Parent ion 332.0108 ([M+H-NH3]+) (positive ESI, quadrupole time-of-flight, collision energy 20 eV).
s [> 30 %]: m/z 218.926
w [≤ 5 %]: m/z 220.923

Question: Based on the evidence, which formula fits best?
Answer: C13H15BrF2N2O2
Question: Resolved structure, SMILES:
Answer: CC(C)CN(CC(N)=O)C(=O)c1cc(F)c(F)cc1Br
